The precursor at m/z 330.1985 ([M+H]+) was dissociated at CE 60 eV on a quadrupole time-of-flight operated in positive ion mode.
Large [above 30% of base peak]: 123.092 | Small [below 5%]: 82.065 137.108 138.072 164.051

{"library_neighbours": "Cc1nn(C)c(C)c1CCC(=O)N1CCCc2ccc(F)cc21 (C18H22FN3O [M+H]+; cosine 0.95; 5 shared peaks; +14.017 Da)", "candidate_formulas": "C21H28ClN (+0.6 ppm), C16H25F2N3O2 (-0.8 ppm), C19H24FN3O (+2.7 ppm), C9H28N7O4P (-8.6 ppm); 25 CHNOPSFCl formulas within 10 ppm", "formula": "C19H24FN3O", "precursor_ion": "C19H25FN3O+", "fragments": "138.072 C8H9FN+, 123.092 C7H11N2+, 82.065 C5H8N+", "groups": "amide, benzene ring, pyrazole, aryl fluoride", "smiles": "Cc1ccc(F)c2c1N(C(=O)CCc1c(C)nn(C)c1C)CCC2", "name": "1-(5-fluoro-8-methyl-1,2,3,4-tetrahydroquinolin-1-yl)-3-(1,3,5-trimethyl-1H-pyrazol-4-yl)propan-1-one"}
